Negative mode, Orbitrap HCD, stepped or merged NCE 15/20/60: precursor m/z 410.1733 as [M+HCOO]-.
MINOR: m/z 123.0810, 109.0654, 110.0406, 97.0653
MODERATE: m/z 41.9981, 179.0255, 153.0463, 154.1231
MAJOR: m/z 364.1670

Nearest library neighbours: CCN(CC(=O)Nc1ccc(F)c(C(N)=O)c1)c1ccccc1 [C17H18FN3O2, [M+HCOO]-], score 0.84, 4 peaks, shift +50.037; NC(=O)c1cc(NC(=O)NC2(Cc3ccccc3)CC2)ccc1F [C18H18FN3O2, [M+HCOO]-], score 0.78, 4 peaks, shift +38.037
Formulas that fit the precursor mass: C18H24FN3O4 (0.0 ppm), C11H24FN9O2S (-1.8 ppm), C12H28N7O2PS (-3.2 ppm); 31 CHNOPSFCl formulas within 5 ppm
Formula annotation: C18H24FN3O4
Note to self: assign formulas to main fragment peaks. 364.1670 C18H23FN3O4-; 154.1231 C9H16NO-; 41.9981 CNO-
Functional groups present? amide, alcohol, urea, benzene ring, morpholine, aryl fluoride
Q: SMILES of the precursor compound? NC(=O)c1cc(NC(=O)N2CCOCC2C2CCCCC2O)ccc1F
